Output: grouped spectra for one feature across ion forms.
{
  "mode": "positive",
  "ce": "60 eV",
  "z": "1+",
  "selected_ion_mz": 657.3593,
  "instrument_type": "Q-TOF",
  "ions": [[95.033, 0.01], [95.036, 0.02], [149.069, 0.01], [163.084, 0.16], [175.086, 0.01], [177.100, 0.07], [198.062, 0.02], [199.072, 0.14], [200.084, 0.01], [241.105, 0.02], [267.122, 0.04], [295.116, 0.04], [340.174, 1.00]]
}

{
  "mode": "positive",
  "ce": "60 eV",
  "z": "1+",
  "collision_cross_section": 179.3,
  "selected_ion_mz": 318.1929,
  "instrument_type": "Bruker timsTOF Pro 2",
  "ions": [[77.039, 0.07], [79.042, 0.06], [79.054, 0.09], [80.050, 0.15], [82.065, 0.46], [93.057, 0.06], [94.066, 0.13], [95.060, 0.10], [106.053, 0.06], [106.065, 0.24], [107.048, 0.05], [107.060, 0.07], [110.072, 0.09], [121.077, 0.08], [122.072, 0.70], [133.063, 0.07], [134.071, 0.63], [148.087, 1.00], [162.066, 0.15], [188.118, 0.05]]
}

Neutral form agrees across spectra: 317.1850 from 657.3593 as [2M+Na]+; 317.1856 from 318.1929 as [M+H]+.
Predicted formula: C16H23N5O2
Which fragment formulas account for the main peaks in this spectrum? from the [2M+Na]+ precursor, 340.174 C16H23N5NaO2+, 267.122 C13H16N4NaO+, 177.100 C8H14N2NaO+, 163.084 C7H12N2NaO+
Annotation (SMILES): Cn1ncc(-c2cc(CN3CCCC3C(=O)N(C)C)on2)c1C
Putative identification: 1-{[3-(1,5-dimethyl-1H-pyrazol-4-yl)-1,2-oxazol-5-yl]methyl}-N,N-dimethylpyrrolidine-2-carboxamide
